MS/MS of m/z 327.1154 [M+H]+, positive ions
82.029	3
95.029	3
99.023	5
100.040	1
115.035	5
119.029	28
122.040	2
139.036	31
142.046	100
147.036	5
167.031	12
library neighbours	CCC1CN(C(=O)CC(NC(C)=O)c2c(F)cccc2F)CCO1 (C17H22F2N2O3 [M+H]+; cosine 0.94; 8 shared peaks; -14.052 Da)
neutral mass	326.1078
candidate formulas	C10H22N4O4S2 (-0.4 ppm), C15H16F2N2O4 (+1.0 ppm), C10H14N8O5 (-1.8 ppm), C9H17F2N6O3P (+4.1 ppm), C23H15FO (-7.9 ppm); 64 CHNOPSFCl formulas within 10 ppm
formula	C15H16F2N2O4
precursor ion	C15H17F2N2O4+
fragments	142.046 C7H6F2N+, 139.036 C8H5F2+, 119.029 C8H4F+
rdbe	8
smiles	CC(=O)NC(CC(=O)NC1(C(=O)O)CC1)c1c(F)cccc1F
name	1-[3-(2,6-difluorophenyl)-3-acetamidopropanamido]cyclopropane-1-carboxylic acid
instrument	Bruker timsTOF Pro 2
collision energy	60 eV
ccs	172.6
